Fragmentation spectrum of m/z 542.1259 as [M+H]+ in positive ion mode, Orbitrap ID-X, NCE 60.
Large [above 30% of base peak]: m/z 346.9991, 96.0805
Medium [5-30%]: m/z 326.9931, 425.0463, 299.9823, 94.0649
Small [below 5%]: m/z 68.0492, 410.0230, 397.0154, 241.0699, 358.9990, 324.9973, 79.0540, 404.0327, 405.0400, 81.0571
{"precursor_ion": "C27H27BrF2N3O2+", "formula": "C27H26BrF2N3O2", "rdbe": "15", "smiles": "CC(C)(C)OC(=O)N1CC2(CC2)CC1c1ncc(-c2ccc3c(c2)C(F)(F)c2cc(Br)ccc2-3)[nH]1"}
